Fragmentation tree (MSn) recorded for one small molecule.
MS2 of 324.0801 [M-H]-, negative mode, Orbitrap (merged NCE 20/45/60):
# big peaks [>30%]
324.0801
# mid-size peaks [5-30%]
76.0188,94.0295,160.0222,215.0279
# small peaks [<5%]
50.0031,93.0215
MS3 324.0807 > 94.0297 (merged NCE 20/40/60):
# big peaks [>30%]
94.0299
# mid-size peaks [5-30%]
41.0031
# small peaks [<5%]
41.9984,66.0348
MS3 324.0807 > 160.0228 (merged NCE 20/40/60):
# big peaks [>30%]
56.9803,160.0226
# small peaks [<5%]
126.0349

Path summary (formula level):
C17H14N3O2S- -(C12H10N2OS)-> C5H4NO-
C17H14N3O2S- -(C8H8N2O2)-> C9H6NS-
FORMULA: C17H15N3O2S
SMILES: COc1ccc(C(=O)NCc2ccnc(-c3cccs3)c2)cn1
